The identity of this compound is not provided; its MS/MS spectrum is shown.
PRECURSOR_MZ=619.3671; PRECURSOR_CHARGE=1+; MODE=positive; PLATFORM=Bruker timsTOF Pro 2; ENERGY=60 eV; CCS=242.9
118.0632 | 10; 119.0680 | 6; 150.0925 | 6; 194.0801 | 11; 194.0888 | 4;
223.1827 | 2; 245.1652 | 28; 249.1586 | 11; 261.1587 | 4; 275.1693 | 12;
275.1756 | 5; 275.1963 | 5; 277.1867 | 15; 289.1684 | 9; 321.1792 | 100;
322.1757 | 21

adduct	[2M+Na]+
precursor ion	C30H52N4NaO8+
fragments	321.1792 C15H26N2NaO4+, 261.1587 C15H21N2O2+, 249.1586 C14H21N2O2+, 245.1652 C15H21N2O+, 194.0801 C10H12NO3+, 150.0925 C9H12NO+, 118.0632 C6H9NNa+
formula	C15H26N2O4
rdbe	4
groups	carboxylic acid, amide, methoxy, tertiary amine, pyrrolidine
smiles	COCC1(C(=O)O)CCCN1CC(=O)N1CCCCCC1
name	1-[2-(azepan-1-yl)-2-oxoethyl]-2-(methoxymethyl)pyrrolidine-2-carboxylic acid
